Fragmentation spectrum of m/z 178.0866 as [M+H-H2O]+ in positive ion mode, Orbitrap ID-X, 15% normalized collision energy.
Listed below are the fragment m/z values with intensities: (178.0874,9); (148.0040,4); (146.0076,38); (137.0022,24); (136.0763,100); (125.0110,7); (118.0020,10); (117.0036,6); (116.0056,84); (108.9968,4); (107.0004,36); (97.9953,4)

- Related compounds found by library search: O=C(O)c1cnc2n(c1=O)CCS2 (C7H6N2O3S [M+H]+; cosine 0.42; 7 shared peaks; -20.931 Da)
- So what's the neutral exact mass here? 195.0895
- Which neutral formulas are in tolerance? C10H13NO3 (+1.8 ppm), C8H15F2NS (+2.9 ppm), C7H14FNO4 (-4.1 ppm)
- Which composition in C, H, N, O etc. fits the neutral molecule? C10H13NO3
- Canonical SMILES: Cc1nc2c(o1)CCCC2CC(=O)O
